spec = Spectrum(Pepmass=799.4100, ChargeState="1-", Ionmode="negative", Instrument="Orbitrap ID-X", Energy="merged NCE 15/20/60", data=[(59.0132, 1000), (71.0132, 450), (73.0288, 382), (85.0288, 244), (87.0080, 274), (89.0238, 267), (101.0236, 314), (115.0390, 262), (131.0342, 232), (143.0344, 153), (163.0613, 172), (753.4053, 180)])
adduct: [M+HCOO]-
formula: C39H62O14
fragments: 115.0390 C5H7O3-, 101.0236 C4H5O3-, 89.0238 C3H5O3-, 87.0080 C3H3O3-, 85.0288 C4H5O2-, 73.0288 C3H5O2-, 71.0132 C3H3O2-, 59.0132 C2H3O2-
diagnostic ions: 59.0132 = acetate or sugar cross-ring ion
class: Lipids and lipid-like molecules / Steroids and steroid derivatives
name: 25(R)-3
smiles: CC1CCC2(OC1)OC1CC3C4CC(=O)C5CC(OC6OC(CO)C(O)C(O)C6OC6OC(C)C(O)C(O)C6O)CCC5(C)C4CCC3(C)C1(O)C2C
